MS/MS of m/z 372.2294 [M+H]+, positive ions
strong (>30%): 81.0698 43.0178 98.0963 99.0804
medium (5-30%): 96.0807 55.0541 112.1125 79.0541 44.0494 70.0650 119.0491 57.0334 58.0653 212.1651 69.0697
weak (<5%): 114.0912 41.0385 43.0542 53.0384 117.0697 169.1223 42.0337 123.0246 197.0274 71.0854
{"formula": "C21H29N3O3", "groups": "tertiary amine; benzene ring; piperidine", "smiles": "Cc1ccc(-c2nnc(CN3CCC(OCC4CCCCO4)CC3)o2)cc1", "instrument": "Orbitrap ID-X", "collision_energy": "60% (normalized)"}
